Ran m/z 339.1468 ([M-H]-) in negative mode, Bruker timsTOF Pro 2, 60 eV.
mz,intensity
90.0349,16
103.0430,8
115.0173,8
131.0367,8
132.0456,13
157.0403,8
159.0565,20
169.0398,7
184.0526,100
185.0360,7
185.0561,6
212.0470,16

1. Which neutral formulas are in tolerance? C18H20N4O3 (+1.6 ppm), C11H25FN6OS2 (+7.5 ppm), C13H18F2N8O (-9.1 ppm), C15H30Cl2N2S (+10.0 ppm); 50 CHNOPSFCl formulas within 10 ppm
2. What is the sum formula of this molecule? C18H20N4O3
3. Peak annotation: 185.0360 C10H5N2O2-, 184.0526 C10H6N3O-, 169.0398 C10H5N2O-, 159.0565 C9H7N2O-, 157.0403 C9H5N2O-
4. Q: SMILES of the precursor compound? c1(C2CC2)cc(C(=O)Nc2c(C)noc2C)c2c(C(C)C)noc2n1
5. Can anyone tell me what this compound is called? 6-cyclopropyl-N-(3,5-dimethyl-1,2-oxazol-4-yl)-3-(propan-2-yl)-[1,2]oxazolo[5,4-b]pyridine-4-carboxamide
